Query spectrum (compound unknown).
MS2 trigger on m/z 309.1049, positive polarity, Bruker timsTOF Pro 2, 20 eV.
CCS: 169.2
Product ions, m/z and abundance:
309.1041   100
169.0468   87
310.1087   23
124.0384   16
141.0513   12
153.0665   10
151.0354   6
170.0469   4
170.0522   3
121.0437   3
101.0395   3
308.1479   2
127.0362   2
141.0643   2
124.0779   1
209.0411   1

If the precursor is [M+H-H2O]+, then M = 309.1049 + 17.0033 = 326.1082 Da.
The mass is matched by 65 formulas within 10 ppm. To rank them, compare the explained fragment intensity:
C8H16F2N8O2S -1.0 ppm, 86%
C15H16F2N2O4 +1.1 ppm, 86%
C9H17F2N6O3P +4.3 ppm, 86%
Result: C15H16F2N2O4 (+1.1 ppm, RDBE 8). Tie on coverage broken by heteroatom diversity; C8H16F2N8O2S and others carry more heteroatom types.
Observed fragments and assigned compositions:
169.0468 C9H7F2O+, loss of C6H8N2O2
151.0354 C9H5F2+, loss of C6H10N2O3
141.0513 C8H7F2+, loss of C7H8N2O3
124.0384 C6H6NO2+, loss of C9H9F2NO
Taken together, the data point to Cc1cc(CC(=O)NCC(O)COc2ccc(F)c(F)c2)no1 (C15H16F2N2O4).
